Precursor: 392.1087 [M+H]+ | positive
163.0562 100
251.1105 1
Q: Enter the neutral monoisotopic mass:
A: 391.1002
Q: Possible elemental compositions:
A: C13H21F3NO7P (+1.7 ppm), C18H18FN3O4S (+3.1 ppm), C12H21Cl2F2N5O3 (+6.3 ppm), C12H20ClF6NO4 (+7.5 ppm), C16H24Cl2N3O2P (+7.9 ppm); 150 CHNOPSFCl formulas within 10 ppm
Q: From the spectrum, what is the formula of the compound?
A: C18H18FN3O4S
Q: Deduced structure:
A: CC12CC(NC(=O)N1Cc1ccc(S(N)(=O)=O)cc1)c1cc(F)ccc1O2
Q: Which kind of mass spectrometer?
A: Bruker timsTOF Pro 2
Q: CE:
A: 40 eV
Q: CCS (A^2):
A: 190.8
